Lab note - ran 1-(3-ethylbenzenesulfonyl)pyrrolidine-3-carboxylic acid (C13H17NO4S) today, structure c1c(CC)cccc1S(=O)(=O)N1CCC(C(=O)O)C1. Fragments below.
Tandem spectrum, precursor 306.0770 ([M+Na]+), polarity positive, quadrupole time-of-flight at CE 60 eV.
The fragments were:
weak (<5%): m/z 104.063
medium (5-30%): m/z 91.055 115.055
strong (>30%): m/z 77.039 79.055 103.055 105.071 133.066
CCS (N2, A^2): 170.8
